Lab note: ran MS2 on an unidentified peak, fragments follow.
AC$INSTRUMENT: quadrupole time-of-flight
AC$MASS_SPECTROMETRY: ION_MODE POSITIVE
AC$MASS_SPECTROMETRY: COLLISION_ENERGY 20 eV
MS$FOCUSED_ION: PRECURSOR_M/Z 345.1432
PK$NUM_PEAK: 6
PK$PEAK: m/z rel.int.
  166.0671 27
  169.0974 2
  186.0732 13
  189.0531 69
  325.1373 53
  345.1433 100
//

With [M+H]+ as the ion type, we get M = 345.1432 - 1.0073 = 344.1359.
10 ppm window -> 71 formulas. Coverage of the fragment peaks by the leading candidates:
C13H20F4N2O4 0.0 ppm, 100%
C11H17FN8O4 +0.7 ppm, 100%
C16H19F3N2O3 +3.3 ppm, 100%
C12H18F2N8S +4.7 ppm, 100%
Candidates C16H19F3N2O3 and C13H20F4N2O4 share identical fragment coverage; final call C16H19F3N2O3 (+3.3 ppm, RDBE 7).
Peak-by-peak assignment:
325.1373 C16H19F2N2O3+, loss of hydrogen fluoride (FH)
189.0531 C9H8F3O+, loss of C7H12N2O2
Rough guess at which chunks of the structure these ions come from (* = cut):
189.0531 *Cc1ccc(OC)cc1C(F)(F)F
Answer: C16H19F3N2O3, COc1ccc(CNC(=O)NC2CC3CCC2O3)c(C(F)(F)F)c1
